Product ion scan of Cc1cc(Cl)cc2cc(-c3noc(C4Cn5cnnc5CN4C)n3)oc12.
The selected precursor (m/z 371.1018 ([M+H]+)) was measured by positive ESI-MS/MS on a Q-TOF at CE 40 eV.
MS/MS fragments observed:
[[82.0658, 13%] [83.0487, 23%] [96.0562, 13%](C4H6N3+) [97.0640, 10%] [109.0767, 55%] [111.0672, 14%](C4H7N4+) [123.0673, 21%](C5H7N4+) [137.0828, 100%](C6H9N4+) [165.0777, 7%] [205.0169, 36%](C10H6ClN2O+) [219.0325, 14%](C11H8ClN2O+)]
Ion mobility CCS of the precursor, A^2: 193.4
